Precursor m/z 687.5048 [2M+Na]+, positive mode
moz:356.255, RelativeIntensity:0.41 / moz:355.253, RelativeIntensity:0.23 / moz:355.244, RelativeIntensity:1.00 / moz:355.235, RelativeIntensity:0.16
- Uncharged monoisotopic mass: 332.2576
- Elemental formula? C19H32N4O
- Instrument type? Bruker timsTOF Pro 2
- Which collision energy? 60 eV
- CCS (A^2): 273.7
